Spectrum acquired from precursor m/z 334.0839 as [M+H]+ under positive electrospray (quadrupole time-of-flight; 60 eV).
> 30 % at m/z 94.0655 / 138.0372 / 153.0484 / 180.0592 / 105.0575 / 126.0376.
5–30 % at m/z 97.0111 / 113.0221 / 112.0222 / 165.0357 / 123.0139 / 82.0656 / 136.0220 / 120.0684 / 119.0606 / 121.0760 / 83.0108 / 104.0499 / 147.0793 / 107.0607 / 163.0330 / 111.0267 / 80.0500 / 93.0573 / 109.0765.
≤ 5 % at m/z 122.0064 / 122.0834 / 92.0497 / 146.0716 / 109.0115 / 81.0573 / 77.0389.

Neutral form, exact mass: 333.0759
Annotated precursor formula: C13H15F3N3O2S+
Product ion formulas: 180.0592 C8H10N3S+; 163.0330 C8H7N2S+; 83.0108 C2H2F3+; 82.0656 C5H8N+; 80.0500 C5H6N+
Give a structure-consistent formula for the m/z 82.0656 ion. C5H8N+
Mass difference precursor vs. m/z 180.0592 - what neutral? C5H5F3O2
What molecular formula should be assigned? C13H14F3N3O2S
Unsaturation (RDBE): 7
List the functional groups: amide, thiazole, trifluoromethyl
What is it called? N-[4-(1-methyl-1H-pyrrol-2-yl)-1,3-thiazol-2-yl]-3-(2,2,2-trifluoroethoxy)propanamide
Annotated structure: Cn1cccc1-c1csc(NC(=O)CCOCC(F)(F)F)n1
